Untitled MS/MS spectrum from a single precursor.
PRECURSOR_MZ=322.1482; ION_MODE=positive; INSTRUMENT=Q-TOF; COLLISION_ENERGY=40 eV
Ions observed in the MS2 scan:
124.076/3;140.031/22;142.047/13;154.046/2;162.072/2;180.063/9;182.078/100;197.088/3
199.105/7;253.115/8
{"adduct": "[M+H]+", "formula": "C15H17F2N5O", "groups": "amide; aniline nitrogen; benzene ring; pyrrolidine; aryl fluoride", "smiles": "O=C(CCn1cncn1)NC1CCN(c2ccc(F)cc2F)C1"}
